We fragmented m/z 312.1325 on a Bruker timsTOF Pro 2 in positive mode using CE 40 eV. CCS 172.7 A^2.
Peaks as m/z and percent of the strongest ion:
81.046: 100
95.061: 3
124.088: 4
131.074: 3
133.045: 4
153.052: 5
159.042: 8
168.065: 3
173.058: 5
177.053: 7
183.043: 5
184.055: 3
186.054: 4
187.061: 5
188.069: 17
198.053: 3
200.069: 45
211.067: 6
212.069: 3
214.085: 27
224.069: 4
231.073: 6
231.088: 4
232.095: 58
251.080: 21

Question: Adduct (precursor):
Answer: [M+H]+
Question: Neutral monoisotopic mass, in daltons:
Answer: 311.1245
Question: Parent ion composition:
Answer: C15H17F3N3O+
Question: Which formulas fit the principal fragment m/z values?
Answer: 251.080 C13H10F3N2+, 232.095 C11H13F3NO+, 231.073 C13H9F2N2+, 214.085 C11H11F3N+, 200.069 C10H9F3N+, 188.069 C9H9F3N+, 177.053 C8H8F3O+, 159.042 C8H6F3+
Question: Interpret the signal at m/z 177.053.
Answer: C8H8F3O+
Question: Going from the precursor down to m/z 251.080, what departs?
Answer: C2H7NO
Question: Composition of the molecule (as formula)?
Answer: C15H16F3N3O
Question: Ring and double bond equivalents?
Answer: 8
Question: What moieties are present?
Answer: tertiary amine; benzene ring; morpholine; pyrazole; trifluoromethyl
Question: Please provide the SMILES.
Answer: FC(F)(F)c1ccc(C2CN(Cc3cc[nH]n3)CCO2)cc1
